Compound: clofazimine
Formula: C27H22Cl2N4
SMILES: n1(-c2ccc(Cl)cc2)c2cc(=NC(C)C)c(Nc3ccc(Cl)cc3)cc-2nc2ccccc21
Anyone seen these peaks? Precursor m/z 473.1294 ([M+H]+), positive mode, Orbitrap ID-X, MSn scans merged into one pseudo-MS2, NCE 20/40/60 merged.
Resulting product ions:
Tall (> 30 %): 294.0798,431.0829 [C24H17Cl2N4+],473.1292 [C27H23Cl2N4+]
Medium (5–30 %): 183.0793,278.0609,284.1064 [C18H12N4+],285.1139 [C18H13N4+],304.0640 [C18H11ClN3+],305.0691,318.0668 [C18H11ClN4+],395.1062 [C24H16ClN4+],404.0725,429.0675 [C24H15Cl2N4+]
Short (≤ 5 %): 182.0715,283.0982 [C18H11N4+],319.0746 [C18H12ClN4+]
